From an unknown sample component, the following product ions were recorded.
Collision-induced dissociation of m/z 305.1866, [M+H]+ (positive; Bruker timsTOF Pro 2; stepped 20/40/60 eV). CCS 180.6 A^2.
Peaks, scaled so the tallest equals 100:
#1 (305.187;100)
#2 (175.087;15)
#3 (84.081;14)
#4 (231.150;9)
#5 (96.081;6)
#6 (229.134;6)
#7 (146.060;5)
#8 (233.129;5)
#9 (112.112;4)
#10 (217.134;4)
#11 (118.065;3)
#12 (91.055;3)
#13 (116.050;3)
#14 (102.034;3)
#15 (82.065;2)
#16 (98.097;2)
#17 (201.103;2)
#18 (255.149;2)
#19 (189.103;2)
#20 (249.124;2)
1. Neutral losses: C3H6O2 (C3H6O2 (methyl acetate or propionic acid)) to 231.150
2. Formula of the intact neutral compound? C17H24N2O3
3. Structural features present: methoxy; tertiary amine; nitrile; benzene ring; morpholine
4. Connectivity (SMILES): COCC1CN(CCOc2cccc(C#N)c2)CC(C)(C)O1
